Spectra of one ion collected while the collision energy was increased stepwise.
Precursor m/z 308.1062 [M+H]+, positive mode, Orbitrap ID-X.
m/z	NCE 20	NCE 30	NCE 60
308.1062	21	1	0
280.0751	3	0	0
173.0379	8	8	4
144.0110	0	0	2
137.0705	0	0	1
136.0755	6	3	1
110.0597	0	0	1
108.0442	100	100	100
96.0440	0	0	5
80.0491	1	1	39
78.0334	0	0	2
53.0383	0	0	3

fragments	108.0442 C6H6NO+, 80.0491 C5H6N+
formula	C14H17N3O3S
smiles	CCOc1ncccc1CN(C)S(=O)(=O)c1cccnc1
name	N-[(2-ETHOXYPYRIDIN-3-YL)METHYL]-N-METHYLPYRIDINE-3-SULFONAMIDE
